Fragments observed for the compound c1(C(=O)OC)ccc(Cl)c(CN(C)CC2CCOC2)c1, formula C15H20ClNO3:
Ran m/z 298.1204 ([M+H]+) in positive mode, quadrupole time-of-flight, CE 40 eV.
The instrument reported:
abundant (above 30% of base peak): [183.0210,153.0105]
less abundant (5-30%): [125.0154]
CCS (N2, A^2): 166.2
